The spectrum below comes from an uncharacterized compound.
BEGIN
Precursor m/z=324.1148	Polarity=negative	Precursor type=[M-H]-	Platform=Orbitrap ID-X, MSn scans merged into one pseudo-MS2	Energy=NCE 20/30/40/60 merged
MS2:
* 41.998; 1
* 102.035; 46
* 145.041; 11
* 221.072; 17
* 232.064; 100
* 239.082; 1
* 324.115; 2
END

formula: C21H15N3O
groups: amide, nitrile, benzene ring
smiles: N#Cc1ccc(C=Nc2ccccc2C(=O)Nc2ccccc2)cc1
